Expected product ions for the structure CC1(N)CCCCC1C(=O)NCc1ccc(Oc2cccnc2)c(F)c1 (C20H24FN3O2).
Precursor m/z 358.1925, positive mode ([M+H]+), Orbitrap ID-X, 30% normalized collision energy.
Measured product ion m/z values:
# Ion m/z	norm. int.	ion
202.066	100	C12H9FNO+
341.166	53	C20H22FN2O2+
97.101	22	C7H13+
245.072	18	C13H10FN2O2+
140.107	11	C8H14NO+
358.192	10	C20H25FN3O2+
219.093	9	C12H12FN2O+
190.066	3	C11H9FNO+
